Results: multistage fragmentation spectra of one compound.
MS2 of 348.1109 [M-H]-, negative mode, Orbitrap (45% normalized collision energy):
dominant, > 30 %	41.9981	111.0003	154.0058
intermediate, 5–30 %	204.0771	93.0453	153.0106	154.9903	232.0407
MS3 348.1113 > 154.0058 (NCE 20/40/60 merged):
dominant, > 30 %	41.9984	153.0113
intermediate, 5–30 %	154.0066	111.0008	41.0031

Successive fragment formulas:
C17H19ClN3O3- -(C10H14N2O2)-> C7H5ClNO-
FORMULA	C17H20ClN3O3
SMILES	COCCn1cc(C2OCCC2NC(=O)c2ccc(Cl)cc2)cn1
